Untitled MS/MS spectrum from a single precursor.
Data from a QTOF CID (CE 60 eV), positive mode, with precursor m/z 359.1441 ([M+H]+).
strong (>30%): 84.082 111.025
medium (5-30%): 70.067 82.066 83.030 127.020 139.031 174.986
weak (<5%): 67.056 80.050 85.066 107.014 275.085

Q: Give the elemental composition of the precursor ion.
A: C16H24FN2O4S+
Q: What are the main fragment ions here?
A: 174.986 C6H4FO3S+, 111.025 C6H4FO+, 84.082 C5H10N+, 83.030 C5H4F+, 82.066 C5H8N+
Q: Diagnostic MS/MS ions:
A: 70.067 = pyrrolinium (proline/pyrrolidine immonium)
Q: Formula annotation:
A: C16H23FN2O4S
Q: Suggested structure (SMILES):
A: O=S(=O)(NCC1CCCN1)c1ccc(OC2CCOCC2)c(F)c1
